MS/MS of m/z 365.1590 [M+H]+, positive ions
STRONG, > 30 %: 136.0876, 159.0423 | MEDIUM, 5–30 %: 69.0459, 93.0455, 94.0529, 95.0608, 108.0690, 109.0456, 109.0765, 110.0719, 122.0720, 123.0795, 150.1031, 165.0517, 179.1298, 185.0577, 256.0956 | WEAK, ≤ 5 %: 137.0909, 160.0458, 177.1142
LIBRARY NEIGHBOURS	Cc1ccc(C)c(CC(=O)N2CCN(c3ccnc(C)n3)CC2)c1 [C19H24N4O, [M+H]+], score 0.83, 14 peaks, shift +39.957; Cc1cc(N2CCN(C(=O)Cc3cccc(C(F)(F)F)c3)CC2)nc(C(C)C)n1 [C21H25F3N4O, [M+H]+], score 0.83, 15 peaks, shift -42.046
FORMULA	C18H19F3N4O
PRECURSOR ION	C18H20F3N4O+
FRAGMENTS	256.0956 C13H13F3NO+; 159.0423 C8H6F3+; 109.0765 C6H9N2+; 95.0608 C5H7N2+; 94.0529 C5H6N2+
SMILES	Cc1nccc(N2CCN(C(=O)Cc3cccc(C(F)(F)F)c3)CC2)n1
INSTRUMENT	Bruker timsTOF Pro 2
COLLISION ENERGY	60 eV
CCS	175.9
